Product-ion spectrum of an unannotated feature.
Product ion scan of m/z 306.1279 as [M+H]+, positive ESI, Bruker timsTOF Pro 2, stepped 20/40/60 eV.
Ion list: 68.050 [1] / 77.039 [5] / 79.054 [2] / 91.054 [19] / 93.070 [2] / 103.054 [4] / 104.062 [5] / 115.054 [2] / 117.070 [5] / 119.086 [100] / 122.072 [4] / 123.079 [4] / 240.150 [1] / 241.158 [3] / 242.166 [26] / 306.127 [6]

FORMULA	C15H19N3O2S
GROUPS	benzene ring
SMILES	Cc1cc(C)cc(CS(=O)(=O)Cc2nc(C3CC3)n[nH]2)c1
